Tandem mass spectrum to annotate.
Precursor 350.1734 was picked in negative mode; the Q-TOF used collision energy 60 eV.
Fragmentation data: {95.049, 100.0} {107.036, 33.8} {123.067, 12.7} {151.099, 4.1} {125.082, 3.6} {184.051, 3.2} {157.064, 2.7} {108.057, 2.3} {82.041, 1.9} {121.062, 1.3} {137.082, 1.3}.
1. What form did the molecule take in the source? [M-H]-
2. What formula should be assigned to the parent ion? C18H20N7O-
3. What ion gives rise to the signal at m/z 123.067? C5H7N4-
4. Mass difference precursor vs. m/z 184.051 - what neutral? C8H14N4
5. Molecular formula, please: C18H21N7O
6. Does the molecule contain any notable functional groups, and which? amide; tertiary amine; benzene ring; pyrazole
7. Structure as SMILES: CN1Cc2nnc(C)n2CC1C(=O)Nc1cn(C)nc1-c1ccccc1
8. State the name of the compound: 3,7-dimethyl-N-(1-methyl-3-phenyl-1H-pyrazol-4-yl)-5H,6H,7H,8H-[1,2,4]triazolo[4,3-a]pyrazine-6-carboxamide
